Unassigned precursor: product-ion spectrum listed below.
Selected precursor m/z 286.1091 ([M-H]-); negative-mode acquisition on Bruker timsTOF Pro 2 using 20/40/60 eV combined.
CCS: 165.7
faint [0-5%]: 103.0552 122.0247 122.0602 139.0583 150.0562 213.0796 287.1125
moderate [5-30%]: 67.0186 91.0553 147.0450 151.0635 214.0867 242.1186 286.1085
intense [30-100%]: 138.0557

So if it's [M-H]-, the molecule itself is 286.1091 + 1.0073 = 287.1164 Da.
Mass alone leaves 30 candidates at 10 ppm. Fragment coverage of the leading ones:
C9H17N7O2S -0.2 ppm, 95%
C13H18FNO5 -1.8 ppm, 92%
C16H17NO4 +2.2 ppm, 97%
C11H18ClN5O2 +5.1 ppm, 98%
C10H18N5O3P +5.7 ppm, 98%
Equal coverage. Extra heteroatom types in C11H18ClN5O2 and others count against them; C16H17NO4 stands (+2.2 ppm, RDBE 9).
What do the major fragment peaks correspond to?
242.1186 C15H16NO2-, loss of carbon dioxide (CO2)
214.0867 C13H12NO2-, loss of C3H4O2
151.0635 C8H9NO2-, loss of C8H7O2
150.0562 C8H8NO2-, loss of C8H8O2
147.0450 C9H7O2-, loss of C7H9NO2
138.0557 C7H8NO2-, loss of C9H8O2
103.0552 C8H7-, loss of C8H9NO4
91.0553 C7H7-, loss of C9H9NO4
67.0186 C4H3O-, loss of C12H13NO3
Fragment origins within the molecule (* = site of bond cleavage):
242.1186 *C(Cc1ccccc1)N(CC)C(=O)c1ccoc1
214.0867 *C(Cc1ccccc1)N(*)C(=O)c1ccoc1
151.0635 *C(*)N(CC)C(=O)c1ccoc1
150.0562 *C(*)N(CC)C(=O)c1ccoc1
Verdict: 2-[N-ethyl-1-(furan-3-yl)formamido]-3-phenylpropanoic acid, formula C16H17NO4, SMILES CCN(C(=O)c1ccoc1)C(Cc1ccccc1)C(=O)O.
